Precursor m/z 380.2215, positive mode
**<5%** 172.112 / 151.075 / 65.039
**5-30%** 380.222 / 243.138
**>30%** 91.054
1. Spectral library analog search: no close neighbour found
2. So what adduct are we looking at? [M+H]+
3. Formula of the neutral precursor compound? C24H29NO3
4. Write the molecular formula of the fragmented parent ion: C24H30NO3+
5. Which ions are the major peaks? 243.138 C16H19O2+; 151.075 C9H11O2+; 91.054 C7H7+
6. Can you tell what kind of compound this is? Piperidines / Benzylpiperidines
7. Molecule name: donepezil
8. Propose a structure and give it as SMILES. COc1cc2c(cc1OC)C(=O)C(CC1CCN(Cc3ccccc3)CC1)C2
9. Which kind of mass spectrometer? Orbitrap ID-X
10. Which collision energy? merged NCE 20/45/60
